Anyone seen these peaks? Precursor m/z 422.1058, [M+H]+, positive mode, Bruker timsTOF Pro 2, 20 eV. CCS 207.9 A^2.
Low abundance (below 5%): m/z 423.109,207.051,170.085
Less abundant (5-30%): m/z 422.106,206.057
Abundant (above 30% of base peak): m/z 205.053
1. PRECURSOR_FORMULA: C18H21ClN5O3S+
2. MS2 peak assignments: 205.053 C11H10ClN2+
3. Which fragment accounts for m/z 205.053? C11H10ClN2+
4. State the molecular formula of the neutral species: C18H20ClN5O3S
5. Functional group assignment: amide, sulfonamide, benzene ring, imidazole, aryl chloride
6. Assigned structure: CNS(=O)(=O)c1cc(C(=O)NC(c2ccc(Cl)cc2)c2nccn2C)n(C)c1
7. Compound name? N-[(4-chlorophenyl)(1-methyl-1H-imidazol-2-yl)methyl]-1-methyl-4-(methylsulfamoyl)-1H-pyrrole-2-carboxamide
